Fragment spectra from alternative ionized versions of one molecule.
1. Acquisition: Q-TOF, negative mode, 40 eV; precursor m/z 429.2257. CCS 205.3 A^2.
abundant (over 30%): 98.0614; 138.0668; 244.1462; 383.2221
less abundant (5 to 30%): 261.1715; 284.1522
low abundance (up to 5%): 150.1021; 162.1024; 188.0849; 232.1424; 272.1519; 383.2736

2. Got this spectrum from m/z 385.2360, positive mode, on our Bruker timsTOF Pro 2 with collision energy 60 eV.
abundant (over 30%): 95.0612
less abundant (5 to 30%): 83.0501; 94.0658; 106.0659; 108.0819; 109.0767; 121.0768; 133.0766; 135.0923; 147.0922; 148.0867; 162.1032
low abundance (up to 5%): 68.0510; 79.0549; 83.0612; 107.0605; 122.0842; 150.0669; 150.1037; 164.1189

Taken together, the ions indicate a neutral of 384.2275 from 429.2257 as [M+HCOO]-, 384.2287 from 385.2360 as [M+H]+.
Q: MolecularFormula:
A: C20H28N6O2
Q: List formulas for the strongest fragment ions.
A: from the [M+HCOO]- precursor, 383.2221 C20H27N6O2-; 284.1522 C15H18N5O-; 244.1462 C14H18N3O-; 138.0668 C6H8N3O-; 98.0614 C5H8NO-
Q: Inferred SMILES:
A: c1nn(CC(=O)N2CC(CNC(=O)C3(C)CC3)C(c3cncn3C)C2)cc1C
